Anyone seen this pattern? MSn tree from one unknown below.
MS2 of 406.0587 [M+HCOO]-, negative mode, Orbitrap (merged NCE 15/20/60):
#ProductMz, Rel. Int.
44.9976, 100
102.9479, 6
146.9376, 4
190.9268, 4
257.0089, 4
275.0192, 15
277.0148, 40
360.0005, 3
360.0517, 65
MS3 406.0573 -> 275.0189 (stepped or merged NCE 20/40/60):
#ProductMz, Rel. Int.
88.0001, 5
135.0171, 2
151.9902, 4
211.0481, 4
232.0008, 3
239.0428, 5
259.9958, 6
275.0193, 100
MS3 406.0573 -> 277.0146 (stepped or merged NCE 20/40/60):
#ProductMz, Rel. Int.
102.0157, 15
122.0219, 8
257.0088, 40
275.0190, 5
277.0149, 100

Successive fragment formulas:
C16H13ClF4N3O3- -(C5H7NO3)-> C11H6ClF4N2-
formula	C15H12ClF4N3O
smiles	Cn1cc(C(F)(F)F)nc1-c1cc(C(=O)NC2CC2)c(Cl)cc1F
